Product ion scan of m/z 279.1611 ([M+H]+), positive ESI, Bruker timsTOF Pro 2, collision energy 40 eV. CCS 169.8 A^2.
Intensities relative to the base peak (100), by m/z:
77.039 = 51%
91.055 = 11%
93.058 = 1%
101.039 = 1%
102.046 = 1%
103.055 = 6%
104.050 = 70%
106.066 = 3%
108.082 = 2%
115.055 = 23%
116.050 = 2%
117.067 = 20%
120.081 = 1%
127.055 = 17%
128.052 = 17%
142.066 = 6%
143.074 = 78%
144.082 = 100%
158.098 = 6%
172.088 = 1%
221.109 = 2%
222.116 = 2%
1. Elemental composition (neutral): C17H18N4
2. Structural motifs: aniline nitrogen, benzene ring
3. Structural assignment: Cc1cccc(NC(C)c2cn(-c3ccccc3)nn2)c1
